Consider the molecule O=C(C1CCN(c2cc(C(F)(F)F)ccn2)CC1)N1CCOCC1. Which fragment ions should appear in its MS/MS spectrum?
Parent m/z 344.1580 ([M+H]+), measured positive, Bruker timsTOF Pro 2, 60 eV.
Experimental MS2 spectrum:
70.0290   3 "C3H4NO+"; 88.0758   4 "C4H10NO+"
93.0578   3 "C6H7N+"; 114.0553   3 "C5H8NO2+"
126.0155   3 "C6H2F2N+"; 132.0682   3 "C8H8N2+"
146.0219   36 "C6H3F3N+"; 148.0373   6 "C6H5F3N+"
163.0482   6 "C6H6F3N2+"; 173.0327   4 "C7H4F3N2+"
175.0486   100 "C7H6F3N2+"; 182.1183   3 "C10H16NO2+"
187.0484   5 "C8H6F3N2+"; 199.0499   3
200.0589   4; 201.0642   32 "C9H8F3N2+"
213.0644   5 "C10H8F3N2+"; 227.0799   9 "C11H10F3N2+"
229.0951   6 "C11H12F3N2+"; 239.0793   4 "C12H10F3N2+"
CCS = 176.4
